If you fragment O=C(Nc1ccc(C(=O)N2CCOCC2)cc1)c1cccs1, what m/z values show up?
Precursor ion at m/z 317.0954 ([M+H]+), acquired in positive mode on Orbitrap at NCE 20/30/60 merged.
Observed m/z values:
+++ (above 30% of base peak): 230.0272 / 110.9895 / 317.0955. ++ (5-30%): 121.0281. + (below 5%): 70.0284.
